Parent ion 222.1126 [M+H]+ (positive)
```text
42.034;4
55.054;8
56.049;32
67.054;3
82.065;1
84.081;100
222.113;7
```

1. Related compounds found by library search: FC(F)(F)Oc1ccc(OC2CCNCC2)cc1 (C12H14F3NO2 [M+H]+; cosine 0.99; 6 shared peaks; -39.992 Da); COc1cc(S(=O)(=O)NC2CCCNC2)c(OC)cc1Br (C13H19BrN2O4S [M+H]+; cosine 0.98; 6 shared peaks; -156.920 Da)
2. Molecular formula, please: C12H15NO3
3. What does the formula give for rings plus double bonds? 6
4. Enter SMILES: C1(Oc2ccc(C(=O)O)cc2)CCNCC1
5. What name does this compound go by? 4-(4-piperidinyloxy)benzoic acid
6. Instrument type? Orbitrap ID-X
7. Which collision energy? NCE 30
